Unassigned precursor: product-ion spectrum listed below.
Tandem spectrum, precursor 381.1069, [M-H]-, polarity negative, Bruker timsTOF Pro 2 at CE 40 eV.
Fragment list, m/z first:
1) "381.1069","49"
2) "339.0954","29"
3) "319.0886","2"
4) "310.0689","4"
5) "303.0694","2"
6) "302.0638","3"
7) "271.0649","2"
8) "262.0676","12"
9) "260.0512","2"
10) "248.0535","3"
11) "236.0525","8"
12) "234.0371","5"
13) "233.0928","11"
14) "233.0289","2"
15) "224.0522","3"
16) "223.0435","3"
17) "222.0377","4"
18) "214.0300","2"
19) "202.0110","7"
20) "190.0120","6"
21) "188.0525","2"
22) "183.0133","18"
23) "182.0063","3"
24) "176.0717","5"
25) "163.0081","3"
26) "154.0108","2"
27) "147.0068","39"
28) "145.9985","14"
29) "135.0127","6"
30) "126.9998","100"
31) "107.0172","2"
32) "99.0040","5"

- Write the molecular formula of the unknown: C18H17F3N2O4
- SMILES: CC(=O)NCc1ccc(C2CCCN2C(=O)c2cc(F)c(F)c(O)c2F)o1
